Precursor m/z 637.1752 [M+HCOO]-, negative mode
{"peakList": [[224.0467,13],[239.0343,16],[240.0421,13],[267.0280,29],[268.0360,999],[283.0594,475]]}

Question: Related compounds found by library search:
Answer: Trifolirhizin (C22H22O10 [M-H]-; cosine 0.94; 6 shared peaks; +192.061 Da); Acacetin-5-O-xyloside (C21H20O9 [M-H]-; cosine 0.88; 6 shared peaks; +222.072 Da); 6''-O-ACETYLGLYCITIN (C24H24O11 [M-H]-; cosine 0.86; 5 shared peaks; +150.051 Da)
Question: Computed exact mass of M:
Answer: 592.1792
Question: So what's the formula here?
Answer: C28H32O14
Question: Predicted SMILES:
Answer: COc1ccc(-c2coc3cc(OC4OC(COC5OC(C)C(O)C(O)C5O)C(O)C(O)C4O)cc(O)c3c2=O)cc1
Question: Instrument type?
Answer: Orbitrap ID-X
Question: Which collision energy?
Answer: NCE 60%
